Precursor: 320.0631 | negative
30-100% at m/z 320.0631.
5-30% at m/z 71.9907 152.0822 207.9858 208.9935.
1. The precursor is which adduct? [M-H]-
2. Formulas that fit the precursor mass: C15H16ClN3OS (+0.4 ppm), C13H18ClFNO3P (+2.2 ppm), C12H17ClFN3O2S (-3.2 ppm), C13H15N5OS2 (-4.4 ppm); 34 CHNOPSFCl formulas within 5 ppm
3. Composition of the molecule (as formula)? C15H16ClN3OS
4. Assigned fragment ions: 208.9935 C9H6ClN2S-
5. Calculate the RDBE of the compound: 9
6. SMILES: O=C(CN1CCCC1)Nc1nc(-c2ccc(Cl)cc2)cs1
7. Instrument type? Orbitrap ID-X
8. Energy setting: NCE 20/45/60 merged
